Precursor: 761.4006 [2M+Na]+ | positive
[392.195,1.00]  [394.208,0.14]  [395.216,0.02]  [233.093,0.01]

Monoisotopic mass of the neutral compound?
369.2052
Which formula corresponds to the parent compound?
C21H27N3O3
Fragmentation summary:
392.195 C21H27N3NaO3+
Structure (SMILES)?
O=C(NC1CCN(C2CCOCC2)C1=O)N1CCC=C(c2ccccc2)C1
Instrument:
Bruker timsTOF Pro 2
Which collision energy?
40 eV
CCS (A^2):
277.0
